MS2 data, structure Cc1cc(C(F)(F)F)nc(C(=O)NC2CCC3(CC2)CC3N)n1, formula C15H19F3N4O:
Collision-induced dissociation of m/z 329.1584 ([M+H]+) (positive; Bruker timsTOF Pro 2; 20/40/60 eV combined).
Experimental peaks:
# big peaks [>30%]
124.1129 [C8H14N+]
# mid-size peaks [5-30%]
79.0555; 161.0329 [C6H4F3N2+]; 206.0545 [C7H7F3N3O+]
# small peaks [<5%]
81.0713 [C6H9+]; 141.0266; 189.0278 [C7H4F3N2O+]; 329.1602 [C15H20F3N4O+]
